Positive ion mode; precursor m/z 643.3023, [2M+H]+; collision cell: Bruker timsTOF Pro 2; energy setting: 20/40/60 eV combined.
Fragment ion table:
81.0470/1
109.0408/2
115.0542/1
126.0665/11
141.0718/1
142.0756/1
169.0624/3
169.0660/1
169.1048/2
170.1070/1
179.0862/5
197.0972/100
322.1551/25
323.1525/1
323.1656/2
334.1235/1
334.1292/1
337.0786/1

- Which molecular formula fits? C19H19N3O2
- Annotated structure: c1cc2ccccc2c2c1C(NC(=O)Cc1ccn[nH]1)CCCO2
- State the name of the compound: N-{2H,3H,4H,5H-naphtho[1,2-b]oxepin-5-yl}-2-(1H-pyrazol-5-yl)acetamide
